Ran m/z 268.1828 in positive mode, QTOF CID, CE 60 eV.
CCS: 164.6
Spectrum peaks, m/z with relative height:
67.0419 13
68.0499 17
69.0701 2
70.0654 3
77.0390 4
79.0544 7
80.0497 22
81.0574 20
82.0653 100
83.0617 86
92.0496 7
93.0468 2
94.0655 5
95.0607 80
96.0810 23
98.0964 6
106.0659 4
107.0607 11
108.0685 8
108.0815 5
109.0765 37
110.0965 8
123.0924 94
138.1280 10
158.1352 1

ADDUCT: [M+H]+
FORMULA: C14H22FN3O
SMILES: Cn1cc(C(C)(C)C(=O)N2CCCC(C)(F)C2)cn1
